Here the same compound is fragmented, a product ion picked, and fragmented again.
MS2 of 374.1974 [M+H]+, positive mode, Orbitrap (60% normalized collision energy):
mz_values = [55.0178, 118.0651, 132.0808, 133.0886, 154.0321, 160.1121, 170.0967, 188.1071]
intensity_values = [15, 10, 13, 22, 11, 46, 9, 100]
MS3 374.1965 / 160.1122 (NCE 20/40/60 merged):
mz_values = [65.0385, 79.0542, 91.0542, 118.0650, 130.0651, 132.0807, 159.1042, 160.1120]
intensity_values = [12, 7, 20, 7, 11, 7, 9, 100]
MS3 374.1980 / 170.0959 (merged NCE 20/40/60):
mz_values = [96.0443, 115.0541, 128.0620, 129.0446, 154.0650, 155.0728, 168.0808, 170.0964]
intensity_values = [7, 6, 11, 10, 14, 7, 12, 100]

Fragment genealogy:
C22H24N5O+, minus C11H10N4O gives C11H14N+
C22H24N5O+, minus C10H12N4O gives C12H12N+
Neutral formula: C22H23N5O. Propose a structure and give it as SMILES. Cc1nc(NCc2cccc(N3CCCCC3=O)c2)cc(-c2ccccn2)n1.
